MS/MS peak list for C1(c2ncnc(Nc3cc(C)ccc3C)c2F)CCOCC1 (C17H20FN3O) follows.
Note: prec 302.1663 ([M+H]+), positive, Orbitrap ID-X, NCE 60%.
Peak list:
284.1561; 100,
256.1245; 52,
234.1028; 40,
272.1560; 37,
235.1107; 36,
302.1668; 33,
255.1168; 33,
269.1326; 30,
227.0980; 29,
248.1183; 29,
268.1248; 28,
249.1261; 26
